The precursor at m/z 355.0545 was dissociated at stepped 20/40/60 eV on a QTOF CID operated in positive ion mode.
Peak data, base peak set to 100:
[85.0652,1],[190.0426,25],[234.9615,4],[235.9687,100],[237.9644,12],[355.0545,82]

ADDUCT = [M+Na]+
PRECURSOR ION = C16H16N2NaO2S2+
FORMULA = C16H16N2O2S2
RDBE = 10
GROUPS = benzene ring, thiophene
SMILES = Cc1ccc(C)c(CS(=O)Cc2noc(-c3ccsc3)n2)c1
